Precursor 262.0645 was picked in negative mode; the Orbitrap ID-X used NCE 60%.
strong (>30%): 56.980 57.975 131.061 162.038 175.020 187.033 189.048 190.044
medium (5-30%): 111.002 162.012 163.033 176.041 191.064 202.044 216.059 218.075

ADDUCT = [M-H]-
FORMULA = C12H13N3O2S
SMILES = O=C(O)CNc1ncnc2sc3c(c12)CCCC3
